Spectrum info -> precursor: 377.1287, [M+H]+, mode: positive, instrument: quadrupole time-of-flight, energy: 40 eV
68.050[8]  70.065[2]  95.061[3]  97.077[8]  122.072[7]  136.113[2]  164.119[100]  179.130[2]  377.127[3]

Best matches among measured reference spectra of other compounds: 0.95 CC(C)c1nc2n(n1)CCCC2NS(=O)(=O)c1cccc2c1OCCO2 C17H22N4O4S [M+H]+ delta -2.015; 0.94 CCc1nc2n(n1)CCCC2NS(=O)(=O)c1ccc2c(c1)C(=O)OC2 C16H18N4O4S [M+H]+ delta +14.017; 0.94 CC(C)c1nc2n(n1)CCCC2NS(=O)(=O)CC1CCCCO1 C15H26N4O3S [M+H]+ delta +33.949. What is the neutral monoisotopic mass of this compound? 376.1205. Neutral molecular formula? C17H20N4O4S. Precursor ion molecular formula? C17H21N4O4S+. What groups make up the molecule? lactone; sulfonamide; benzene ring. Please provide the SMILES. c1cc2c(cc1S(=O)(=O)NC1CCCn3nc(C(C)C)nc31)C(=O)OC2.
